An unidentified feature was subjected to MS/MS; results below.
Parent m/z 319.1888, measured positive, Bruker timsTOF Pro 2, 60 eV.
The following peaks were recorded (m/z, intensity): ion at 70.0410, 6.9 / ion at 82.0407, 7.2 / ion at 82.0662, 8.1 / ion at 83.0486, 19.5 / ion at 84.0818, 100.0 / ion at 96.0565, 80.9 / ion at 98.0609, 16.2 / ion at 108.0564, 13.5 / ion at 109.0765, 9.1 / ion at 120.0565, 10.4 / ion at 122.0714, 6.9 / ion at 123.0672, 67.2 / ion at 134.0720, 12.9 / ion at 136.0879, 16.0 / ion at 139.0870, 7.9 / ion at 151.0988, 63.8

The [M+H]+ assignment implies a neutral mass of 319.1888 - 1.0073 = 318.1815 Da.
Formula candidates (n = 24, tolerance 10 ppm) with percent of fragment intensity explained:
C12H23FN6O3 -0.1 ppm, 95%
C15H22N6O2 +3.5 ppm, 100%
C10H20F2N10 -7.9 ppm, 96%
C20H22N4 -9.2 ppm, 95%
With C15H22N6O2, the peak at m/z 98.0609 becomes C5H8NO+; with C10H20F2N10 it stays unassigned.
The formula C15H22N6O2 best accounts for the observed fragments, at +3.5 ppm and RDBE 8.
Fragment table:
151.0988 C7H11N4+, loss of C8H12N2O2
123.0672 C5H7N4+, loss of C10H16N2O2
96.0565 C4H6N3+, loss of C11H17N3O2
84.0818 C5H10N+, loss of C10H13N5O2; tetrahydropyridinium (piperidine type)
83.0486 C5H7O+, loss of C10H16N6O
Proposed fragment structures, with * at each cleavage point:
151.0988 *N1CCCCC1c1nc[nH]n1
96.0565 *CC(*)c1nc[nH]n1
84.0818 *C1CCCCN1*
Record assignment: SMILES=Cc1nn(C)c(C)c1OCC(=O)N1CCCCC1c1nc[nH]n1; formula=C15H22N6O2
A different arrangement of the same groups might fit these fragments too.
